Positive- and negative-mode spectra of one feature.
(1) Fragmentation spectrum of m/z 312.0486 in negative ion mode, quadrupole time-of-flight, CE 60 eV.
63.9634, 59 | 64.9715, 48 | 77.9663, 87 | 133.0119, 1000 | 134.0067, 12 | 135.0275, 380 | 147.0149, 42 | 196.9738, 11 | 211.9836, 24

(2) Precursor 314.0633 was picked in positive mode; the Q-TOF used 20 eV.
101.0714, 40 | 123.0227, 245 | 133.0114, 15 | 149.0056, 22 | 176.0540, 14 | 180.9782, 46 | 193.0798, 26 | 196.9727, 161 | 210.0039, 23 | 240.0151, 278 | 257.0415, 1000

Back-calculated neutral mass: 313.0559 from 312.0486 as [M-H]-; 313.0560 from 314.0633 as [M+H]+.
{"formula": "C12H15N3O3S2", "fragments": "from the [M+H]+ precursor, 257.0415 C10H13N2O2S2+; 240.0151 C10H10NO2S2+; 196.9727 C8H5O2S2+; 180.9782 C8H5OS2+; 101.0714 C4H9N2O+", "smiles": "CNC(=O)NCCNS(=O)(=O)c1csc2ccccc12"}
